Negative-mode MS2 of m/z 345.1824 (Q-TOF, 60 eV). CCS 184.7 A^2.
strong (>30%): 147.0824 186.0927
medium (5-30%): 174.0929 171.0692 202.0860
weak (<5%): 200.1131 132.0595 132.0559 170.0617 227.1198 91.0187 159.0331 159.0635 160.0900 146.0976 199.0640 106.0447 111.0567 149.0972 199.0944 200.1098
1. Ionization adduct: [M-H]-
2. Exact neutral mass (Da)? 346.1893
3. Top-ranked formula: C19H26N2O4
4. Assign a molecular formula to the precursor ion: C19H25N2O4-
5. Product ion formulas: 186.0927 C12H12NO-; 174.0929 C11H12NO-; 147.0824 C10H11O-
6. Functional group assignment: carboxylic acid, amide, tertiary amine, benzene ring, piperazine
7. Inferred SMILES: CC(CC(=O)O)N1CCN(C(=O)c2cccc3c2OCC3(C)C)CC1
